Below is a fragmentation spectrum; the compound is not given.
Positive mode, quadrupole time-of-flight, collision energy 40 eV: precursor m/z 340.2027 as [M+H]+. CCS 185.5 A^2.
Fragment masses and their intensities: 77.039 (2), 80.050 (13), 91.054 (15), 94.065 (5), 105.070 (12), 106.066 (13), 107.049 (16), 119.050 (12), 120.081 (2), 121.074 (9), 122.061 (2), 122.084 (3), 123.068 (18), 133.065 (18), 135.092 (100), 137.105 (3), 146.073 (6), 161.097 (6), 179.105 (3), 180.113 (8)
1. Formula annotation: C20H25N3O2
2. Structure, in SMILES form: CC(c1ccncc1)N(C)C(=O)NCc1ccccc1OCC1CC1
3. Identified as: 3-{[2-(cyclopropylmethoxy)phenyl]methyl}-1-methyl-1-[1-(pyridin-4-yl)ethyl]urea
